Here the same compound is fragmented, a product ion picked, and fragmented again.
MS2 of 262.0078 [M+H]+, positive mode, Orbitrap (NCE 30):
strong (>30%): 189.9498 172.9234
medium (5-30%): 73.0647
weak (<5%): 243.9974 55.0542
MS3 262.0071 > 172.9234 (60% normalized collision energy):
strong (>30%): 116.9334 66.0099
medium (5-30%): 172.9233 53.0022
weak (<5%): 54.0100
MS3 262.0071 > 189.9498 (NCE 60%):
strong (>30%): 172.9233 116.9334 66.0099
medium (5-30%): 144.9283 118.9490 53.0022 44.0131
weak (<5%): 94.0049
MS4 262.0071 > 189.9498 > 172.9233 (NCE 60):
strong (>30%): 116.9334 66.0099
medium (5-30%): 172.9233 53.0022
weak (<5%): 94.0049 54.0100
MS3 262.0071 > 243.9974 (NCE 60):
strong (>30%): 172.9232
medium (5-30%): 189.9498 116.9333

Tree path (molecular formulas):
C9H13BrNO3+ -(C4H11NO)-> C5H2BrO2+
C9H13BrNO3+ -(C4H8O)-> C5H5BrNO2+ -(H3N)-> C5H2BrO2+
C9H13BrNO3+ -(H2O)-> C9H11BrNO2+
{"formula": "C9H12BrNO3", "smiles": "CC(C)(CO)NC(=O)c1ccc(Br)o1"}
